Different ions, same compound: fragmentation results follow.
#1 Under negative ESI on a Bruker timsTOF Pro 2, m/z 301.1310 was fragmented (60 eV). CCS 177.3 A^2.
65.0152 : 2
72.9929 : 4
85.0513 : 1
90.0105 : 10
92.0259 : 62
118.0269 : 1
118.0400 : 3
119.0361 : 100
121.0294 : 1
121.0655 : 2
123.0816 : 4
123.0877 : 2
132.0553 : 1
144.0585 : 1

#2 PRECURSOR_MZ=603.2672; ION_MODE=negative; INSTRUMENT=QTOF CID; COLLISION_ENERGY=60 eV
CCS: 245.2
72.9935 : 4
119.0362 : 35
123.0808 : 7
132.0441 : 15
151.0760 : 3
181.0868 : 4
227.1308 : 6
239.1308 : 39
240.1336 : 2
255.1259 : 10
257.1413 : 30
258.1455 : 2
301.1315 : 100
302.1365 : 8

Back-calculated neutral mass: 302.1383 from 301.1310 as [M-H]-, 302.1372 from 603.2672 as [2M-H]-.
- Formula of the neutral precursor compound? C15H18N4O3
- Major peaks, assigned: from the [M-H]- precursor, 123.0816 C8H11O-; 119.0361 C5H3N4-; 92.0259 C4H2N3-; 90.0105 C4N3-; 72.9929 C2HO3-
- Compound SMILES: N#Cc1cncnc1N1CCC(C2CCC(C(=O)O)O2)CC1
